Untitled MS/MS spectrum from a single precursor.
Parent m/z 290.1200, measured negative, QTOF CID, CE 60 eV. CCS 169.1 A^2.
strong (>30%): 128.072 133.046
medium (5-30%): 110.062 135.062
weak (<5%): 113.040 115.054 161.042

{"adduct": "[M-H]-", "fragments": "135.062 C9H8F-; 133.046 C9H6F-; 128.072 C6H10NO2-; 110.062 C6H8NO-", "formula": "C16H18FNO3", "groups": "carboxylic acid; amide; benzene ring; aryl fluoride", "smiles": "O=C(CC=Cc1ccc(F)cc1)NC1CCC(C(=O)O)C1"}
